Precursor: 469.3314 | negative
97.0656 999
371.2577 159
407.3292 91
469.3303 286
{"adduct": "[M-H]-", "formula": "C30H46O4", "class": "Triterpenoids", "groups": "carboxylic acid; ketone; alcohol; steroid-type tetracycle", "smiles": "CC(=CCCC(CO)C1CCC2(C)C3=C(CCC12C)C1(C)CCC(=O)C(C)(C)C1CC3)C(=O)O", "instrument": "Orbitrap ID-X", "collision_energy": "60% (normalized)"}
